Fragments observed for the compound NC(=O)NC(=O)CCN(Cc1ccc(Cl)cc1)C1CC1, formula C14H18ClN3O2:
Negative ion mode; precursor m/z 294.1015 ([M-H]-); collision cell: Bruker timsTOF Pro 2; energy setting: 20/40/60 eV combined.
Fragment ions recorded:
234.0695:100[C13H13ClNO-] 294.1022:23[C14H17ClN3O2-] 206.0376:16[C11H9ClNO-] 251.0962:9[C13H16ClN2O-] 70.0298:8[C3H4NO-] 180.0582:6[C10H11ClN-] 204.0217:2[C11H7ClNO-] 125.0170:2[C7H6Cl-]
